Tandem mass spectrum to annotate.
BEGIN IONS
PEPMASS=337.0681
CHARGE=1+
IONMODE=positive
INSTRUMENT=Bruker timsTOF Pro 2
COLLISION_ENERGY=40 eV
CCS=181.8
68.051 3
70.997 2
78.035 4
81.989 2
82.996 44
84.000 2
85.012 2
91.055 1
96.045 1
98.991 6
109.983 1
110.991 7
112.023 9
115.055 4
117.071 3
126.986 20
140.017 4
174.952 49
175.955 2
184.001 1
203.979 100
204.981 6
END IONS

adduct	[M+H]+
formula	C15H16N2O3S2
smiles	s1cc(S(=O)(=O)NC)cc1C(=O)NC1(c2ccccc2)CC1
